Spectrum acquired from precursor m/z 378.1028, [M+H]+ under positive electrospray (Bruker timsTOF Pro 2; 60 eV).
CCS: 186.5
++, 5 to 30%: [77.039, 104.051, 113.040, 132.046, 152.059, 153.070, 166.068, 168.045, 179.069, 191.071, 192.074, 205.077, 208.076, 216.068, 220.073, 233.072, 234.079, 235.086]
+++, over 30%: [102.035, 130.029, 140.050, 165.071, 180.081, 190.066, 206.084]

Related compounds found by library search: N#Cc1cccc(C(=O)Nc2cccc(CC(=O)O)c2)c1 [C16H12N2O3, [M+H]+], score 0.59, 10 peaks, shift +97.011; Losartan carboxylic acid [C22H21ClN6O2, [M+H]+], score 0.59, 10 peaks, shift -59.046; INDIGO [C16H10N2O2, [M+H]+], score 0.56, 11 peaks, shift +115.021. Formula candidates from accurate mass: C11H19F3N3O6P (-2.2 ppm), C19H15N5O2S (+2.3 ppm), C13H23ClF2NO5P (-4.0 ppm), C11H23NO11S (-9.7 ppm); 129 CHNOPSFCl formulas within 10 ppm. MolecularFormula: C19H15N5O2S. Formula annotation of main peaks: 235.086 C15H11N2O+; 233.072 C15H9N2O+; 216.068 C15H8N2+; 206.084 C14H10N2+; 205.077 C14H9N2+; 77.039 C6H5+. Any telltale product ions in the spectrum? 77.039 = phenyl. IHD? 15. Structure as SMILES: Cc1nnc(NC(=O)c2cc(C3CC3)nc3onc(-c4ccccc4)c23)s1.
